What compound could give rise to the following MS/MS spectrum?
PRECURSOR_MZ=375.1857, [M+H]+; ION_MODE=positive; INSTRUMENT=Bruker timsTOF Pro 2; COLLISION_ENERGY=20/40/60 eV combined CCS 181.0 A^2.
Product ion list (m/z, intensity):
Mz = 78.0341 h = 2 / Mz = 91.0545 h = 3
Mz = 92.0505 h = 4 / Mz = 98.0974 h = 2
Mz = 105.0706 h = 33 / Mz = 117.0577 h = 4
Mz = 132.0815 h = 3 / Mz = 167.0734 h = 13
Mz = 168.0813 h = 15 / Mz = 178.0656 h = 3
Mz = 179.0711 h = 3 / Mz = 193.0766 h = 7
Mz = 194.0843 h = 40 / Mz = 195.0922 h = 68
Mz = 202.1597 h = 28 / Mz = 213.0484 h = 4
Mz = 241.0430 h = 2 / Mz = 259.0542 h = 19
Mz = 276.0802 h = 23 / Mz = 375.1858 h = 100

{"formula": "C19H26N4O2S", "smiles": "CC1CCCCN1Cc1ccccc1CNc1ncccc1S(N)(=O)=O"}
